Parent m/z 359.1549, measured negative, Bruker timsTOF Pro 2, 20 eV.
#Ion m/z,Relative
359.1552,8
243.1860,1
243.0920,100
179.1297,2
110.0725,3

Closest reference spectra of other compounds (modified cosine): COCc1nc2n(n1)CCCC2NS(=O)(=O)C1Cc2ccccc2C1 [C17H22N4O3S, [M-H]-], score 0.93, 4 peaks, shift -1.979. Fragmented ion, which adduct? [M-H]-. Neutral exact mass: 360.1620. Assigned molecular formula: C18H24N4O2S. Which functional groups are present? sulfonamide, benzene ring. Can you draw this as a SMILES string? CC(C)c1nc2n(n1)CCCC2NS(=O)(=O)C1Cc2ccccc2C1.
